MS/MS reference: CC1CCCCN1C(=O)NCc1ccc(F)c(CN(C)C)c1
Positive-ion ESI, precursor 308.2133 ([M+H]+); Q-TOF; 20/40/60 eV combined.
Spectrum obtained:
70.065 4 C4H8N+
81.070 5 C6H9+
83.086 8 C6H11+
84.083 2 C5H10N+
98.097 69 C6H12N+
100.112 16 C6H14N+
103.054 2 C8H7+
109.045 3 C7H6F+
122.053 2 C8H7F+
123.061 8 C8H8F+
126.092 36 C7H12NO+
164.051 25 C9H7FNO+
209.109 33 C11H14FN2O+
263.155 21 C15H20FN2O+
308.214 100 C17H27FN3O+
Ion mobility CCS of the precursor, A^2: 171.3
